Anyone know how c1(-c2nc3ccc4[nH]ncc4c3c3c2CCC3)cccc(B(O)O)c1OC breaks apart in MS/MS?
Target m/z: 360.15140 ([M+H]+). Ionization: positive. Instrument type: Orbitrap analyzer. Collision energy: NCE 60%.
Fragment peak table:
Tall (30-100%): 300.11397, 326.11053, 344.12114. Medium (5-30%): 301.12095, 342.14168, 327.11823. Short (0-5%): 283.11122, 284.11914, 282.10408, 273.08958, 254.09698, 255.10518, 298.10453, 226.09856, 314.13489, 272.10896.
